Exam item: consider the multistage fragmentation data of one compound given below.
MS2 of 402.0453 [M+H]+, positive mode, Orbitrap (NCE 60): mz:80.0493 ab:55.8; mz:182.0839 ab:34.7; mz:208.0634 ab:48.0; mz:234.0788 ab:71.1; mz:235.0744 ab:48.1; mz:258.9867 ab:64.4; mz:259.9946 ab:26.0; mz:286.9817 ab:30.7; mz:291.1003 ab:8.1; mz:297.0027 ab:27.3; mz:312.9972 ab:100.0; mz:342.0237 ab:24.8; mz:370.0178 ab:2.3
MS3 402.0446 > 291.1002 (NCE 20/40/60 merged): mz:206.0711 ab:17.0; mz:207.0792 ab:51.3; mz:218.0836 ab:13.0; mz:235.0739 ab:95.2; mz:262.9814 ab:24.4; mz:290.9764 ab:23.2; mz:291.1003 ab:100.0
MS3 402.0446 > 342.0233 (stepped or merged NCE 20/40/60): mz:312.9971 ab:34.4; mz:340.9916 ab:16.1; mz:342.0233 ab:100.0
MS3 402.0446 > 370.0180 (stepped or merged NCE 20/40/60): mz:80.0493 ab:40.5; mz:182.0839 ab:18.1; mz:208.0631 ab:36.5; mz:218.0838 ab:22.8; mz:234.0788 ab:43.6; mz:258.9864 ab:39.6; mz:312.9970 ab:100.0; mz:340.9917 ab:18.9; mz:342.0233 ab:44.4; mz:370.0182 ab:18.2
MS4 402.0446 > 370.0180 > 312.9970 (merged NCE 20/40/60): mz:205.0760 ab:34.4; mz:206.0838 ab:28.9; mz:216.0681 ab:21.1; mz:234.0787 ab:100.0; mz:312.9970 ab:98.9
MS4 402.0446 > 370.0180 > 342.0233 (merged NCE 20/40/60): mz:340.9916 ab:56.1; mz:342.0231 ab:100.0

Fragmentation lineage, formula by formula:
C18H17BrN3O3+ -(CH4BrO)-> C17H13N3O2+
C18H17BrN3O3+ -(C2H4O2)-> C16H13BrN3O+
C18H17BrN3O3+ -(CH4O)-> C17H13BrN3O2+ -(C2H3NO)-> C15H10BrN2O+
C18H17BrN3O3+ -(CH4O)-> C17H13BrN3O2+ -(CO)-> C16H13BrN3O+
Formula	C18H16BrN3O3
Smiles	COC(=O)CCC1N=C(c2ccccn2)c2cc(Br)ccc2NC1=O
